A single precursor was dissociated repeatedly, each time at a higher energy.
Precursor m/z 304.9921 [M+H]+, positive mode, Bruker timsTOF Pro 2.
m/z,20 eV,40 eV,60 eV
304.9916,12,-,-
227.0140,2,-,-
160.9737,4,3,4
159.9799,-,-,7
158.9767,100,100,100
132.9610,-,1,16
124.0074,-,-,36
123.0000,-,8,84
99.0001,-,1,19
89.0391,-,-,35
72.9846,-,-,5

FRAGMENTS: 158.9767 C7H5Cl2+; 124.0074 C7H5Cl+; 123.0000 C7H4Cl+; 89.0391 C7H5+
FORMULA: C11H10Cl2N2O2S
SMILES: CS(=O)(=O)c1nccn1Cc1cccc(Cl)c1Cl
